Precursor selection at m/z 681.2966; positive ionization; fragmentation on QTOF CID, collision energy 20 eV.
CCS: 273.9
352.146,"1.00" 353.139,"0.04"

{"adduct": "[2M+Na]+", "formula": "C18H20FN3O2"}
